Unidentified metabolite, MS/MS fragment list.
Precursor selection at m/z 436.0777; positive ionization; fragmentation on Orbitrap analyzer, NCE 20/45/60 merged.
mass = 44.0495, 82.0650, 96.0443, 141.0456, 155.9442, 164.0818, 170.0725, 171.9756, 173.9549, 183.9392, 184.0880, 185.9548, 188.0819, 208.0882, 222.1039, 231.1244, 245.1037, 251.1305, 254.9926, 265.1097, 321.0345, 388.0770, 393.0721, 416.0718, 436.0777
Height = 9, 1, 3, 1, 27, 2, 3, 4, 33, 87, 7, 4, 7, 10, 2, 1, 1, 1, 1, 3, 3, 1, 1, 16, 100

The [M+H]+ assignment implies a neutral mass of 436.0777 - 1.0073 = 435.0704 Da.
The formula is C18H19BrFN5O2 (-0.4 ppm, RDBE 11).
Diagnostic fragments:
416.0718 C18H19BrN5O2+, loss of hydrogen fluoride (FH)
208.0882 C10H11FN3O+, loss of C8H9BrN2O
188.0819 C10H10N3O+, loss of C8H10BrFN2O
184.0880 C8H11FN3O+, loss of C10H9BrN2O
183.9392 C6H3BrNO+, loss of C12H17FN4O
155.9442 C5H3BrN+, loss of C13H17FN4O2
44.0495 C2H6N+, loss of C16H14BrFN4O2
Assign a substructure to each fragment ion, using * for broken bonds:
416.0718 *c1c(CC)nc(N2CC3CN(C(=O)c4cncc(Br)c4)CC3C2)[nH]c1=O
208.0882 *C1CN(c2nc(CC)c(F)c(=O)[nH]2)CC1*
184.0880 *CN(C*)c1nc(CC)c(F)c(=O)[nH]1
183.9392 *C(=O)c1cncc(Br)c1
The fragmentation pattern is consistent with CCc1nc(N2CC3CN(C(=O)c4cncc(Br)c4)CC3C2)[nH]c(=O)c1F, formula C18H19BrFN5O2.
Stereo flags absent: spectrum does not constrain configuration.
